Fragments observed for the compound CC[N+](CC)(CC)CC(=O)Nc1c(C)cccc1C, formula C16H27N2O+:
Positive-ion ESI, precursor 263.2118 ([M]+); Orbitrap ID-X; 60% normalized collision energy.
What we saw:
58.065:10 86.096:100 134.096:3
